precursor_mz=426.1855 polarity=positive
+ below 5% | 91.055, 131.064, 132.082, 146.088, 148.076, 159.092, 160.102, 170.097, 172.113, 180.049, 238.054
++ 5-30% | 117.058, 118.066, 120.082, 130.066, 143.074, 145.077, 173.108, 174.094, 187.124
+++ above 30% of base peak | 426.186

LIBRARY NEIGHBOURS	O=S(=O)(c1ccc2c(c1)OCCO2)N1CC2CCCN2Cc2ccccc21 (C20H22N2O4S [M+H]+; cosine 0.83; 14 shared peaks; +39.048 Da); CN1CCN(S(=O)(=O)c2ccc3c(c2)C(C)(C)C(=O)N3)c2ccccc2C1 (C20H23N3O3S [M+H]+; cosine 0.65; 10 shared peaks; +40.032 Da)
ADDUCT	[M+H]+
NEUTRAL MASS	425.1773
FORMULA	C23H27N3O3S
GROUPS	amide, tertiary amine, aniline nitrogen, sulfonamide, benzene ring, pyrrolidine
SMILES	c12ccccc1N(S(=O)(=O)c1ccc3c(c1)CC(C)N3C(C)=O)CC1CCCN1C2
INSTRUMENT	Bruker timsTOF Pro 2
COLLISION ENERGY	stepped 20/40/60 eV
CCS	202.6
